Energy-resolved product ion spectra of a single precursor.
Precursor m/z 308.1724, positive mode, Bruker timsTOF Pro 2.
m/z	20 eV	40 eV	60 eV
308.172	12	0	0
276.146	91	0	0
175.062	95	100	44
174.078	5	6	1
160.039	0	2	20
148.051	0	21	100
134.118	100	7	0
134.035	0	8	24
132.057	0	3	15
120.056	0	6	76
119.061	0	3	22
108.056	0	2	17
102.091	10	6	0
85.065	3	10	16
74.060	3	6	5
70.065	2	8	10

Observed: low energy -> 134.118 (C6H16NO2+) base peak; high energy -> 148.051 (C7H6N3O+) base peak.
{"adduct": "[M+H]+", "formula": "C14H21N5O3", "smiles": "COCCC(COC)NC(=O)c1c[nH]nc1-c1cnn(C)c1"}
